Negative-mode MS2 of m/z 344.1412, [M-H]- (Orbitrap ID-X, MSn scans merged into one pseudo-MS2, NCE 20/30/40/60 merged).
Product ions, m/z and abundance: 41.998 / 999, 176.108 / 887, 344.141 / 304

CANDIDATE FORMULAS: C9H22F2N7O3P (-1.5 ppm), C20H24ClNO2 (-3.1 ppm), C14H29Cl2NO4 (+3.2 ppm); 30 CHNOPSFCl formulas within 5 ppm
FORMULA: C20H24ClNO2
SMILES: CC(C)(C)c1ccc(C(=O)NCCC(O)c2cccc(Cl)c2)cc1
